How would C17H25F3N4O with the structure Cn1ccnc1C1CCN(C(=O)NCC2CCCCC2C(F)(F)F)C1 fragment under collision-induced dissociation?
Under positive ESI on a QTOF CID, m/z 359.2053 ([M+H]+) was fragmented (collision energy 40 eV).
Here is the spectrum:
strong (30-100%): m/z 178.098
medium (5-30%): m/z 135.092, 152.119, 123.092, 133.077
weak (0-5%): m/z 95.061, 359.206, 122.085
CCS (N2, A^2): 178.6
